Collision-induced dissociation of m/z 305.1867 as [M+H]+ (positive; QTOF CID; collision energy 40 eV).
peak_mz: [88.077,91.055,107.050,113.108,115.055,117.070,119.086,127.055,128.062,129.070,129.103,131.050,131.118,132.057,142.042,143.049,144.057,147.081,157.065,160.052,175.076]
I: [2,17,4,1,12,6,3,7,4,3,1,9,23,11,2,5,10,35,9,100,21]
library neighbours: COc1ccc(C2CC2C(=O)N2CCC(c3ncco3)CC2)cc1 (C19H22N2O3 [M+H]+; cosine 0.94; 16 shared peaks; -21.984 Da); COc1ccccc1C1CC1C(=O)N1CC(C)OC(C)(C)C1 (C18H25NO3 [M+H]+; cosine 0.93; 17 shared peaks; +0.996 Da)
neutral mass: 304.1787
formula: C17H24N2O3
precursor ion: C17H25N2O3+
groups: amide, alcohol, methoxy, tertiary amine, benzene ring, piperazine
smiles: COc1ccccc1C1CC1C(=O)N1CCN(CCO)CC1
